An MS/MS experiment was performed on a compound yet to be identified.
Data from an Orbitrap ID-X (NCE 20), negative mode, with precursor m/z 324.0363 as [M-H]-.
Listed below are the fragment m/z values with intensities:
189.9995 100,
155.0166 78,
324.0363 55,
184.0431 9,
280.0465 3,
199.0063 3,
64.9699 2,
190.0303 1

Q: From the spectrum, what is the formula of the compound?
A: C14H15NO4S2
Q: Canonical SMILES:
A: Cc1ccc(C(=O)O)cc1S(=O)(=O)N(C)Cc1cccs1
